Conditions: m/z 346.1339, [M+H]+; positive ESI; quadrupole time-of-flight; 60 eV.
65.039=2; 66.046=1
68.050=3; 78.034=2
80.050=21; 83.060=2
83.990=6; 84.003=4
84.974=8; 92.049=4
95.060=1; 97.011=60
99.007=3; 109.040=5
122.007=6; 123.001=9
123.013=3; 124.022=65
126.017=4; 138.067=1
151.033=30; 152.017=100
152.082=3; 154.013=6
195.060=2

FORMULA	C16H19N5O2S
GROUPS	amide; methoxy; piperazine; thiazole; pyrimidine
SMILES	COc1ccnc(N2CCN(C(=O)c3csc(C4CC4)n3)CC2)n1
